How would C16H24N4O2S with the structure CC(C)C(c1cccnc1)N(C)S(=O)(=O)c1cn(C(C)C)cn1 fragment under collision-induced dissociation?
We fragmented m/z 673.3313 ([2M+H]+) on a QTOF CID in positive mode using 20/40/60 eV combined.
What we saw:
strong (>30%): 337.170 134.097 204.081
medium (5-30%): 162.034 92.050 173.039
CCS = 253.4
